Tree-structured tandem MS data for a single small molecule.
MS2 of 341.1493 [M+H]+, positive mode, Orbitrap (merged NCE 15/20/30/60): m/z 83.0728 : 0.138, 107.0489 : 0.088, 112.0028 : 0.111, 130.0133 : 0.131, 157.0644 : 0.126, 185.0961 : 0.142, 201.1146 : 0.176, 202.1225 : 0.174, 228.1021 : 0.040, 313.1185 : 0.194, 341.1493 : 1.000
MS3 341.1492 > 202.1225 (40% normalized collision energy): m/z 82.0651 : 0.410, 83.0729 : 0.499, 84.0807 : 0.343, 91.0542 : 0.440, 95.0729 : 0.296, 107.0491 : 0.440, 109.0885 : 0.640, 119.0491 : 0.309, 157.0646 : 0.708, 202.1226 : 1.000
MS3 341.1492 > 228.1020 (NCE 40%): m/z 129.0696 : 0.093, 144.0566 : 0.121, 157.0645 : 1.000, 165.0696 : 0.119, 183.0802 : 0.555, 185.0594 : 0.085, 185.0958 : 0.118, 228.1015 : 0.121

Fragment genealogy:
C19H21N2O4+ -(C6H5NO3)-> C13H16NO+
C19H21N2O4+ -(C5H7NO2)-> C14H14NO2+
Q: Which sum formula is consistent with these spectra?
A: C19H20N2O4
Q: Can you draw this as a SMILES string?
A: CCOc1nc(C(=O)N2CCCC3(C=Cc4ccccc4O3)C2)co1
